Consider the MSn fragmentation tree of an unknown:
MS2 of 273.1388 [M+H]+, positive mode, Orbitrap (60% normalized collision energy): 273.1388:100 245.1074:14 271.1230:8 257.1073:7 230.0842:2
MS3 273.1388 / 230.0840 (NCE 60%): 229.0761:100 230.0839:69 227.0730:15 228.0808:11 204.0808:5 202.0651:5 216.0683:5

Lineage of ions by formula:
C19H17N2+, minus C3H7 gives C16H10N2+
FORMULA: C19H16N2
NP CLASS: Alkaloids > Tryptophan alkaloids
SMILES: c1ccc2c3ccn4cc5c(cc4c-3nc2c1)CCCC5
NAME: Sempervirene
MAIN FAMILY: Gelsemiaceae
